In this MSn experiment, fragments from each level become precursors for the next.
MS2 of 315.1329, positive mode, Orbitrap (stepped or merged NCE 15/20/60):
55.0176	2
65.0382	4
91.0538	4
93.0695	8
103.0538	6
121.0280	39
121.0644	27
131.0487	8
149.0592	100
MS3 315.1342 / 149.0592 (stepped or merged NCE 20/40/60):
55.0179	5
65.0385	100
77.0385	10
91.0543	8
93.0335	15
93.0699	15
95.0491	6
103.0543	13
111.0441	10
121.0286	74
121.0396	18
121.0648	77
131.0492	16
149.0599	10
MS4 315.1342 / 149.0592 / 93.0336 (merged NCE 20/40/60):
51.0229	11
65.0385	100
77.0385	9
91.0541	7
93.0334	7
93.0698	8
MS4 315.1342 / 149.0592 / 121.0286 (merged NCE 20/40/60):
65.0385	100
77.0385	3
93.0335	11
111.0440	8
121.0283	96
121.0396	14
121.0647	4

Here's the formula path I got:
C17H19N2O4+, minus C8H10N2O2 gives C9H9O2+, minus C3H4O gives C6H5O+
C17H19N2O4+, minus C8H10N2O2 gives C9H9O2+, minus C2H4 gives C7H5O2+
ADDUCT: [M+H]+
FORMULA: C17H18N2O4
SMILES: C(=O)(NN1C(=O)C2CC=CCC2C1=O)c1ccccc1OCC
